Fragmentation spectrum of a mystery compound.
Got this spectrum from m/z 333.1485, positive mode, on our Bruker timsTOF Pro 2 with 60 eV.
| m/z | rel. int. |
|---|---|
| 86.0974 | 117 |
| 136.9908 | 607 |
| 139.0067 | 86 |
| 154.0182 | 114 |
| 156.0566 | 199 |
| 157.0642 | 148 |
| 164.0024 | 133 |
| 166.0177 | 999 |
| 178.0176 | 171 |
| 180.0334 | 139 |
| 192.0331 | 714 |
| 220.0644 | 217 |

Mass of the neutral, [M+H]+ basis: 333.1485 - 1.0073 = 332.1412 Da
Even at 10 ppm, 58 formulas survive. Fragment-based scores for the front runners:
C14H24N2O5S +1.9 ppm, 100%
C17H21ClN4O +2.5 ppm, 100%
C16H21N4O2P +3.0 ppm, 100%
C15H25FN2OS2 +6.0 ppm, 90%
Fragment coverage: C17H21ClN4O equals C14H24N2O5S. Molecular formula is C17H21ClN4O (+2.5 ppm, RDBE 9).
With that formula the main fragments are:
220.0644 C11H11ClN3+, loss of C6H11NO
192.0331 C9H7ClN3+, loss of C8H15NO
180.0334 C8H7ClN3+, loss of C9H15NO
178.0176 C8H5ClN3+, loss of C9H17NO
166.0177 C7H5ClN3+, loss of C10H17NO
164.0024 C7H3ClN3+, loss of C10H19NO
154.0182 C6H5ClN3+, loss of C11H17NO
136.9908 C6H2ClN2+, loss of C11H20N2O
86.0974 C5H12N+, loss of C12H10ClN3O
Cleavage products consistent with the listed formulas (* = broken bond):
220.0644 *C1CCN(c2ccc(Cl)c(C#N)n2)CC1
154.0182 *N(*)c1ccc(Cl)c(C#N)n1
136.9908 *c1ccc(Cl)c(C#N)n1
86.0974 *N1CCCCC1
The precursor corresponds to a C17H21ClN4O species with structure N#Cc1nc(N2CCC(C(=O)N3CCCCC3)CC2)ccc1Cl.
